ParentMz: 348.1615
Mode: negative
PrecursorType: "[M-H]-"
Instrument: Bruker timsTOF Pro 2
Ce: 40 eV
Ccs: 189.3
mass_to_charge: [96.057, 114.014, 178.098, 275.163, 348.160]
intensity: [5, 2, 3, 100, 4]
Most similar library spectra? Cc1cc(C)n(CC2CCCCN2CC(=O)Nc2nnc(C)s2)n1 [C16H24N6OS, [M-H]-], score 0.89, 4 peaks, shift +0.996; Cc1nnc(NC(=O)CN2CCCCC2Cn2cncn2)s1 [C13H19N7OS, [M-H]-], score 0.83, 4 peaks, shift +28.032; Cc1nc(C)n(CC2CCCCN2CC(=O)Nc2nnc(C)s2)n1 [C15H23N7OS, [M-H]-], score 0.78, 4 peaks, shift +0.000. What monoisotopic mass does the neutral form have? 349.1685. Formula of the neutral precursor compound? C15H23N7OS. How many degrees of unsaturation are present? 8. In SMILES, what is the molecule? Cc1nc(C)n(CC2CCCN(CC(=O)Nc3nnc(C)s3)C2)n1. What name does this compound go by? 2-{3-[(3,5-dimethyl-1H-1,2,4-triazol-1-yl)methyl]piperidin-1-yl}-N-(5-methyl-1,3,4-thiadiazol-2-yl)acetamide.
